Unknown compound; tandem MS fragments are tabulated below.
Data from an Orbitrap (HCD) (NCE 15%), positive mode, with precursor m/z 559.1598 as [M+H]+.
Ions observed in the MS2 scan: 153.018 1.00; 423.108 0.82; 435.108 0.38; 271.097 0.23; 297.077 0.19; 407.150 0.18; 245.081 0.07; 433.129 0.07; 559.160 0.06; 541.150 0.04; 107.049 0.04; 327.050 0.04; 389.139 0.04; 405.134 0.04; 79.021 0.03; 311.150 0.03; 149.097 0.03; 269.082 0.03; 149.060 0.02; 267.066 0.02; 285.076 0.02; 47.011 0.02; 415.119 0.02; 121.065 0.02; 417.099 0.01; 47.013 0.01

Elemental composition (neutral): C31H26O10. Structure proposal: COc1ccc(C2Oc3cc(O)cc(O)c3C(=O)C2c2c(O)cc3c(c2O)CC(O)C(c2ccc(O)cc2)O3)cc1.
